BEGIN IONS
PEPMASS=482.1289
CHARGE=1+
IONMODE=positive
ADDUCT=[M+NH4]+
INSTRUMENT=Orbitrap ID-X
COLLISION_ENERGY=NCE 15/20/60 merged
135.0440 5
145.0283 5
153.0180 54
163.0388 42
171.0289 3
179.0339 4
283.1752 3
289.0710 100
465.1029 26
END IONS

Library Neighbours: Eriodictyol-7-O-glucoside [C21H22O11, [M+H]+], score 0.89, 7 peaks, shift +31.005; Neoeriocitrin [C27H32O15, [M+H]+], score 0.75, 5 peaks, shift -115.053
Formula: C21H20O12
Class: Flavonoid glycosides
Np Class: Shikimates and Phenylpropanoids; Flavonoids
Name: Eriodictyol 7-O-glucuronide
Smiles: O=C1CC(c2ccc(O)c(O)c2)Oc2cc(OC3OC(C(=O)O)C(O)C(O)C3O)cc(O)c21
Main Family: Asteraceae
